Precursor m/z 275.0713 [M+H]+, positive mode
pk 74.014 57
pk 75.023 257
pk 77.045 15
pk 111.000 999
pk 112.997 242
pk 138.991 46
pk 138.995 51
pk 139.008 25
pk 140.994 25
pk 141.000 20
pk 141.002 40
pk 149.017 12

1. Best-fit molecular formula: C13H11ClN4O
2. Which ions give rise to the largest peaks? 138.995 C7H4ClO+, 111.000 C6H4Cl+, 75.023 C6H3+, 74.014 C6H2+
3. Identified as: 4-chloro-N-[1-(2-cyanoethyl)-1H-pyrazol-3-yl]benzamide
4. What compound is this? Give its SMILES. n1c(NC(=O)c2ccc(Cl)cc2)ccn1CCC#N
5. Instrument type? Bruker timsTOF Pro 2
6. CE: 60 eV
7. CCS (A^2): 164.3
